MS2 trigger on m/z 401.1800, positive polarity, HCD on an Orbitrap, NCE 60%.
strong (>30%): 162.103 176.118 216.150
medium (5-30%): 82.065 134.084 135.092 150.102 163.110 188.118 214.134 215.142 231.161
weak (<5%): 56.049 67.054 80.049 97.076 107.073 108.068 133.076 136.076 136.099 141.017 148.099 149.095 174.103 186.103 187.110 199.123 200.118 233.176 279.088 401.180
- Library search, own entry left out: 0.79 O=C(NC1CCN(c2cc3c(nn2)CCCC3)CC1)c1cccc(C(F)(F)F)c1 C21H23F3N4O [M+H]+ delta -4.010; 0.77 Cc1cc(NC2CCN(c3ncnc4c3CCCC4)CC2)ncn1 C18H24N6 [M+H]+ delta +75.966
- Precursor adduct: [M+H]+
- Exact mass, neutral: 400.1733
- Which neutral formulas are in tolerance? C20H27ClF2N2O2 (-0.5 ppm), C21H25FN4OS (-1.5 ppm), C18H26F2N4O2S (-4.3 ppm), C20H24N4O5 (-4.9 ppm); 56 CHNOPSFCl formulas within 5 ppm
- Determine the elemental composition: C21H25FN4OS
- Which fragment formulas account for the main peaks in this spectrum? 216.150 C13H18N3+, 176.118 C10H14N3+, 162.103 C9H12N3+
- Degree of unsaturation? 11
- Proposed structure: O=C(CSc1ccc(F)cc1)NC1CCN(c2cc3c(nn2)CCCC3)CC1
